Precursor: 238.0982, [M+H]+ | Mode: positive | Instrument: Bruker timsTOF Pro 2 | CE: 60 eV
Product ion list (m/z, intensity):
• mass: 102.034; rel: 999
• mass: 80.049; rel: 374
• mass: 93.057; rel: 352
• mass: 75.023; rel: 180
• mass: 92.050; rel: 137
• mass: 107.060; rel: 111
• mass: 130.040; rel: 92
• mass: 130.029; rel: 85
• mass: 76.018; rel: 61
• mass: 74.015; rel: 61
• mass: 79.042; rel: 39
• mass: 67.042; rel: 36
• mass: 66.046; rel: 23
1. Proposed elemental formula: C14H11N3O
2. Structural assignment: N#Cc1cccc(C(=O)NCc2ccncc2)c1
3. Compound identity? 3-cyano-N-[(pyridin-4-yl)methyl]benzamide
